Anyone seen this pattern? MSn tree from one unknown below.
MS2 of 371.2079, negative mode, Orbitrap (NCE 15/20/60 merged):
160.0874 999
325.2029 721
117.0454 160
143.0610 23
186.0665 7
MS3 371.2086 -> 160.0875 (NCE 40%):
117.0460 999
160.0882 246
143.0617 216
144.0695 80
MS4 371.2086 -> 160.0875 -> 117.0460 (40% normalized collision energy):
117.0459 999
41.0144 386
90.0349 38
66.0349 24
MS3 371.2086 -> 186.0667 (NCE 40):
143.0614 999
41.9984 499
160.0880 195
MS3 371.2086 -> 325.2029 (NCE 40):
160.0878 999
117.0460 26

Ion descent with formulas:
C20H27N4O3- -(C11H17NO3)-> C9H10N3- -(C2H5N)-> C7H5N2-
C20H27N4O3- -(C10H19NO2)-> C10H8N3O-
C20H27N4O3- -(CH2O2)-> C19H25N4O-
{"adduct": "[M+HCOO]-", "formula": "C19H26N4O", "smiles": "CC(NC(=O)NC1CCC2CCCC2C1)c1nc2ccccc2[nH]1"}
